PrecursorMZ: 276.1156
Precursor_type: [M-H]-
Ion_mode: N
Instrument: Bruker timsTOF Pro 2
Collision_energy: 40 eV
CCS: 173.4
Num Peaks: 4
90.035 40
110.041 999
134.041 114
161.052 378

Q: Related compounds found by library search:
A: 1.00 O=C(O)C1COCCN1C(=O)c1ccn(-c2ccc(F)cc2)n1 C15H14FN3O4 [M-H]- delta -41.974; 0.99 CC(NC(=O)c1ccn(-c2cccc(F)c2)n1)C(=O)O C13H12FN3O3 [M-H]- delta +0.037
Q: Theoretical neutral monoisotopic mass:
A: 277.1227
Q: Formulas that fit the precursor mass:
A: C14H16FN3O2 (+0.8 ppm), C9H19F4N3S (-2.5 ppm), C11H20ClF4N (+3.0 ppm), C9H16F5N3O (+5.5 ppm), C7H13F2N9O (+6.4 ppm); 18 CHNOPSFCl formulas within 10 ppm
Q: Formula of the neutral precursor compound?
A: C14H16FN3O2
Q: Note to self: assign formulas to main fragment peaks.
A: 161.052 C9H6FN2-
Q: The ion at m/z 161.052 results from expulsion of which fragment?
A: C5H9NO2
Q: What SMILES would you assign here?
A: CN(CCC(=O)O)Cc1ccn(-c2cccc(F)c2)n1
